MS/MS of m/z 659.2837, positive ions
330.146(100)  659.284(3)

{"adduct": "[2M+H]+", "formula": "C17H19N3O4", "precursor_ion": "C34H39N6O8+", "instrument": "Bruker timsTOF Pro 2", "collision_energy": "20 eV", "ccs": "231.6"}
